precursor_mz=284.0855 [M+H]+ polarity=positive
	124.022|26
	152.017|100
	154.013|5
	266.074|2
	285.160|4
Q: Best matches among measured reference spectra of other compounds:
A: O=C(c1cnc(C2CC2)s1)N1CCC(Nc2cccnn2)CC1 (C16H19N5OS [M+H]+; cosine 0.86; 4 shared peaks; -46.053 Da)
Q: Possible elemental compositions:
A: C15H13N3OS (+1.0 ppm), C17H14ClNO (+6.5 ppm), C9H18ClN3O3S (+8.8 ppm); 34 CHNOPSFCl formulas within 10 ppm
Q: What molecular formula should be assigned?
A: C15H13N3OS
Q: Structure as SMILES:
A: N#CCc1ccc(NC(=O)CSc2ccccn2)cc1
Q: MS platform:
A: Bruker timsTOF Pro 2
Q: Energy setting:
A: 20 eV
Q: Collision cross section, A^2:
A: 170.8
